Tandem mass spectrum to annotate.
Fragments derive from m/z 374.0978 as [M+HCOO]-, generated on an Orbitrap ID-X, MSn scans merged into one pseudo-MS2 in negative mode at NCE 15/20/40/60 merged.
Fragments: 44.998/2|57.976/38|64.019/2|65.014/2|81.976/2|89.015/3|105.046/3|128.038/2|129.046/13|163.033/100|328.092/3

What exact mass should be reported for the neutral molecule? 329.0998
Give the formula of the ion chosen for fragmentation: C18H17FN3O3S-
Calculated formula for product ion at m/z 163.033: C8H7N2S-
What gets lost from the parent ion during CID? CH2O2 (formic acid from the adduct) to 328.092
What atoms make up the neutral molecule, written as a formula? C17H16FN3OS
Functional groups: amide, nitrile, thioether, benzene ring, pyridine, aryl fluoride
Identify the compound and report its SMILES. Cc1cc(C)c(C#N)c(SCCC(=O)Nc2ccc(F)cc2)n1
